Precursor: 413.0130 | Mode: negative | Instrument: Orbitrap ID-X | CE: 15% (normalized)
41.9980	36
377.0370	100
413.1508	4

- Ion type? [M+Cl]-
- What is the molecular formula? C14H15BrN6O2
- Top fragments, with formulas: 377.0370 C14H14BrN6O2-
- Double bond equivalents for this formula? 10
- In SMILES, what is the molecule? CC(C)C(Oc1ccc(Br)cc1)c1noc(Cn2cnnn2)n1
